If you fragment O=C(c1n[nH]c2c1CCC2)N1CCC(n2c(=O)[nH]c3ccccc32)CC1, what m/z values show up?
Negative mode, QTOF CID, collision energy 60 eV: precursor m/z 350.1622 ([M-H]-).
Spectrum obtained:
131.061 0.03 C8H7N2-
132.033 0.27
133.041 1.00 C7H5N2O-
143.062 0.02 C9H7N2-
216.114 0.12 C12H14N3O-
Collision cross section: 191.7
